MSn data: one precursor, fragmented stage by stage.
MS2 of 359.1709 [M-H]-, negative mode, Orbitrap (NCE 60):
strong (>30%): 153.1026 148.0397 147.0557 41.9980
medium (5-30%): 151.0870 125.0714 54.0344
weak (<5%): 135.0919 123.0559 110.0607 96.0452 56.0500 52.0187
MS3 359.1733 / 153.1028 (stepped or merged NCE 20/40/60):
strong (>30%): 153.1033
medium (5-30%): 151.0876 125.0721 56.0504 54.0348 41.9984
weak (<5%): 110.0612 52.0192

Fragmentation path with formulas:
C18H23N4O4-, minus C10H10N2O3 gives C8H13N2O-
Q: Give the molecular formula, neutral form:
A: C18H24N4O4
Q: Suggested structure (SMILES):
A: NC(=O)COc1cccc(CNC(=O)N2CCCC2C(=O)NC2CC2)c1
